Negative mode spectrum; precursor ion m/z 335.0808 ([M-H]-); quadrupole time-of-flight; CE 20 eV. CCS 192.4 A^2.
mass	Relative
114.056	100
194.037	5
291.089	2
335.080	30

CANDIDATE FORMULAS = C16H17ClN2O4 (+1.2 ppm), C14H13FN4O5 (+3.2 ppm), C10H18F2O10 (+3.8 ppm), C10H18ClN6O3P (+4.2 ppm); 95 CHNOPSFCl formulas within 10 ppm
FORMULA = C16H17ClN2O4
FRAGMENTS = 194.037 C10H9ClNO-; 114.056 C5H8NO2-
SMILES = c1cc(N2CCC(C(=O)N3CCC(C(=O)O)C3)C2=O)ccc1Cl
